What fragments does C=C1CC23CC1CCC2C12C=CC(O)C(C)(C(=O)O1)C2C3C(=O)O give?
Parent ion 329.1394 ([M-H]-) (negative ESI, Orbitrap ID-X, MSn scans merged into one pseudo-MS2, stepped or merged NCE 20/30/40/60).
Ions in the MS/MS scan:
223.1484  100 (C17H19-)
329.1374  14 (C19H21O5-)
211.1122  14 (C15H15O-)
237.1276  11 (C17H17O-)
155.0866  9 (C12H11-)
241.1589  8 (C17H21O-)
193.1018  5 (C15H13-)
221.1328  5 (C17H17-)
